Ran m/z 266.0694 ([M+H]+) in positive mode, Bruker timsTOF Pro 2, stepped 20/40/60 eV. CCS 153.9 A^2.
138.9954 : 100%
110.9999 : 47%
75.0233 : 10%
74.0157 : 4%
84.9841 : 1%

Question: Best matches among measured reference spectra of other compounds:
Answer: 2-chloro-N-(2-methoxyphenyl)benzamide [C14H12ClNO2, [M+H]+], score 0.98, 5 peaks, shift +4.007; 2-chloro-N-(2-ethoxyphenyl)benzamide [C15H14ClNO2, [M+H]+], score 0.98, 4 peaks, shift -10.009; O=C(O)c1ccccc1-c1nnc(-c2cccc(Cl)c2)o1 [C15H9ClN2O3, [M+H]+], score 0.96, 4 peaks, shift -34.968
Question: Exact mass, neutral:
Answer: 265.0618
Question: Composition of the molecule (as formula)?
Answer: C12H12ClN3O2
Question: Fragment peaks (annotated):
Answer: 138.9954 C7H4ClO+, 110.9999 C6H4Cl+, 75.0233 C6H3+, 74.0157 C6H2+
Question: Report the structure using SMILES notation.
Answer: Cc1nc(CN(C)C(=O)c2ccccc2Cl)no1
